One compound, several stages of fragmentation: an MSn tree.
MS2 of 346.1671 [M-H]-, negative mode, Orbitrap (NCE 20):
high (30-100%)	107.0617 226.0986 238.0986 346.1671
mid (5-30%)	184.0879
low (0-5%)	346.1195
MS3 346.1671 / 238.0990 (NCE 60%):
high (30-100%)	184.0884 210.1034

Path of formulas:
C20H20N5O-, minus C6H8N2 gives C14H12N3O-
FORMULA	C20H21N5O
SMILES	c1ccc(C)cc1-c1nnc2n1CC(C(=O)Nc1cc(C)ccn1)CC2
